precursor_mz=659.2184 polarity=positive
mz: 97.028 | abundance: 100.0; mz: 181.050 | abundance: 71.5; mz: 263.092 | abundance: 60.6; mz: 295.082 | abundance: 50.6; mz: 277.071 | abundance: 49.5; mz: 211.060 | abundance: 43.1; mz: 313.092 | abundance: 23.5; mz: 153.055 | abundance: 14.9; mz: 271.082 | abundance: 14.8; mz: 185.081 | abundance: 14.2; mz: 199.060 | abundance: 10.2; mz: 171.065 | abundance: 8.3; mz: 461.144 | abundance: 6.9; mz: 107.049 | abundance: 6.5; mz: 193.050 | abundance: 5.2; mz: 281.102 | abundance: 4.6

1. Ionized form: [M+H]+
2. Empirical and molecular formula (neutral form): C29H38O17
3. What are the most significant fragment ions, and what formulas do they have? 295.082 C14H15O7+, 277.071 C14H13O6+, 263.092 C14H15O5+, 181.050 C9H9O4+, 97.028 C5H5O2+
4. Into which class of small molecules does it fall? Hydrolyzable tannins
5. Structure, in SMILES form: COc1cc(C(=O)OCC2(O)COC(OCC3OC(Oc4c(OC)cc(CO)cc4OC)C(O)C(O)C3O)C2O)cc(OC)c1O
6. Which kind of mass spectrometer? Orbitrap ID-X
7. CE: merged NCE 15/20/60
